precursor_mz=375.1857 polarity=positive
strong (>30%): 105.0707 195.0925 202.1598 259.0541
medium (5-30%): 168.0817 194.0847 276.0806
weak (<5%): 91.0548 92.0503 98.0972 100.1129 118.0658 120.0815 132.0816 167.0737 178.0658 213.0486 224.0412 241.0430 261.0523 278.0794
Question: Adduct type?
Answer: [M+H]+
Question: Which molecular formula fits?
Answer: C19H26N4O2S
Question: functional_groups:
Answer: tertiary amine; sulfonamide; benzene ring; pyridine; piperidine
Question: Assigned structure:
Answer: CC1CCCCN1Cc1ccccc1CNc1ncccc1S(N)(=O)=O
Question: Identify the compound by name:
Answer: 2-[({2-[(2-methylpiperidin-1-yl)methyl]phenyl}methyl)amino]pyridine-3-sulfonamide
Question: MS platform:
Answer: Bruker timsTOF Pro 2
Question: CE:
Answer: 40 eV
Question: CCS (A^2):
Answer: 181.0
